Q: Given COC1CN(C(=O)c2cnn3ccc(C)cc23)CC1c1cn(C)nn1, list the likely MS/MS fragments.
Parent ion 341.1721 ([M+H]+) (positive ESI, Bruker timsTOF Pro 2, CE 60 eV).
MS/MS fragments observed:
159.0556 [100.0] / 131.0608 [29.0] /
104.0498 [22.9] / 77.0391 [14.8]
CCS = 180.0
